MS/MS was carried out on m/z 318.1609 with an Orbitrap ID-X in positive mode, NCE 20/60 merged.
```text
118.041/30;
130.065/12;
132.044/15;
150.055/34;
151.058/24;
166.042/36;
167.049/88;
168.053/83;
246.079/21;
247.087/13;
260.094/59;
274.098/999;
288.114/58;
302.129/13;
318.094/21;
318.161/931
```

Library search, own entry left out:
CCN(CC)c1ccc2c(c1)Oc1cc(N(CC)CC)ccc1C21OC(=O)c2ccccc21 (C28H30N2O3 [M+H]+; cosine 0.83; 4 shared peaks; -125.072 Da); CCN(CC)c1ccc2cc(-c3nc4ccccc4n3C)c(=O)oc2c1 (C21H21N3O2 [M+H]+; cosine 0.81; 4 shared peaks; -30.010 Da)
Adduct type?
[M]+
What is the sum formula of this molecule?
C20H20N3O+
What's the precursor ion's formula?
C20H20N3O+
Top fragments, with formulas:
288.114 C18H14N3O+, 274.098 C17H12N3O+, 260.094 C17H12N2O+
Proper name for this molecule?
nile blue(1+)
SMILES:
CC[N+](CC)=c1ccc2nc3c(cc(N)c4ccccc43)oc-2c1
